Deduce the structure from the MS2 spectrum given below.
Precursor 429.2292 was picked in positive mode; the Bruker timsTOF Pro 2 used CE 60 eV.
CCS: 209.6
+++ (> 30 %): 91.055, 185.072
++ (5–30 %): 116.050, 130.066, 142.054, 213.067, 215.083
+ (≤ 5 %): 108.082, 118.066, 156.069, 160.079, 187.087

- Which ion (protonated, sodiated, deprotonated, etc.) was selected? [M+H]+
- What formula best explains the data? C26H28N4O2
- Proposed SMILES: Cc1cc(=O)c(C(=O)N2CCC3(CCN(Cc4ccccc4)C3)C2)nn1-c1ccccc1
